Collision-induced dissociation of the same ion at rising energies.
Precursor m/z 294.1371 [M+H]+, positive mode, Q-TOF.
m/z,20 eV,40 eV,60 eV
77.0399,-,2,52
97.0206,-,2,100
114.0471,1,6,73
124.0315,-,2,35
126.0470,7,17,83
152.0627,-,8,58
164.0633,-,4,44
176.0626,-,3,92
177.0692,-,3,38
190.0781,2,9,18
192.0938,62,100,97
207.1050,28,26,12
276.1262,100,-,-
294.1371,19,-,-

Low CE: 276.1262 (C13H15FN5O+) most intense. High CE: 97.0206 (C4H2FN2+) most intense.
Question: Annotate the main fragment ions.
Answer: 276.1262 C13H15FN5O+; 192.0938 C10H11FN3+; 190.0781 C10H9FN3+; 176.0626 C9H7FN3+; 164.0633 C8H7FN3+; 152.0627 C7H7FN3+; 126.0470 C5H5FN3+; 124.0315 C5H3FN3+
Question: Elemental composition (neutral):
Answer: C13H16FN5O2
Question: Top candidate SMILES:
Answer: Cc1noc(CC2(O)CCCN(c3ncc(F)cn3)C2)n1
